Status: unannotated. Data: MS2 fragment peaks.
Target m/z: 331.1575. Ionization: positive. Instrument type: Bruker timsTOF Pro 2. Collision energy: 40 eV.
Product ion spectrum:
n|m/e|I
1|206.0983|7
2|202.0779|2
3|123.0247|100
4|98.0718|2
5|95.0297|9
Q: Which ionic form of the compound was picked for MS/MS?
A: [M+H]+
Q: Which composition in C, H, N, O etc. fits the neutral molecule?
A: C17H19FN4O2
Q: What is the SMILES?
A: Cn1ccc(NC(=O)C2CCCN(C(=O)c3ccc(F)cc3)C2)n1
